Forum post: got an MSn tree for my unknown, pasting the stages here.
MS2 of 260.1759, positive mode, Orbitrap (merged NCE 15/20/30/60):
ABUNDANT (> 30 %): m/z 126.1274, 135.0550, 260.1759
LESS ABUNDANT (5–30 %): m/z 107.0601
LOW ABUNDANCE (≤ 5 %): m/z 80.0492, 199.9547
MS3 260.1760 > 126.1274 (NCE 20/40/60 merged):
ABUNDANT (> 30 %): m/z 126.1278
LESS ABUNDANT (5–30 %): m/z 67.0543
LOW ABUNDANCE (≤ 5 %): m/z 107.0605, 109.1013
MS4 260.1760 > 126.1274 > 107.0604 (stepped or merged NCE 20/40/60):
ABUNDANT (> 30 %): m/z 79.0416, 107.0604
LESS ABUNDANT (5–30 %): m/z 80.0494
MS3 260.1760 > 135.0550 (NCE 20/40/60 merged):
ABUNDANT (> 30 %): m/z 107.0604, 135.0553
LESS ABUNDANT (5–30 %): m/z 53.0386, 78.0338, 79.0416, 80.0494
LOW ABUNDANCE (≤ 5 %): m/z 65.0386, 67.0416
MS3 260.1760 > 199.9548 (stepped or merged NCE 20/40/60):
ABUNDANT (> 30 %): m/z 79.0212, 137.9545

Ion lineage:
C15H22N3O+ -(C7H6N2O)-> C8H16N+
C15H22N3O+ -(C8H15N)-> C7H7N2O+
Adduct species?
[M+H]+
Proposed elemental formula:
C15H21N3O
Structure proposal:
n1ccc(C)c(NC(=O)N2CCC3(CCCC3)C2)c1
